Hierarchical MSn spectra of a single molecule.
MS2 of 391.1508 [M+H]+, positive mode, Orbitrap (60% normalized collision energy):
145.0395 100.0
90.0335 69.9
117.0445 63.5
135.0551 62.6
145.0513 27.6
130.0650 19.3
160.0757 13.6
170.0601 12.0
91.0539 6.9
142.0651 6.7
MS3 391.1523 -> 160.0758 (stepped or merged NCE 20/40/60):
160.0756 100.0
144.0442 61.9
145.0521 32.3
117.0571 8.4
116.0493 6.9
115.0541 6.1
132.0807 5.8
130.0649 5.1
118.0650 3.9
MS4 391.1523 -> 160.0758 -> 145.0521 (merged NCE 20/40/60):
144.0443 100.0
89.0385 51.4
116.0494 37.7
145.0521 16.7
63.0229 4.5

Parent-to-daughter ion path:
C20H19N6O3+ -(C10H9N5O2)-> C10H10NO+ -(CH3)-> C9H7NO+
formula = C20H18N6O3
class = Benzoic acids and derivatives
smiles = c1ccc(-n2cnnn2)cc1C(=O)NC(Cc1c[nH]c2ccccc12)C(=O)OC
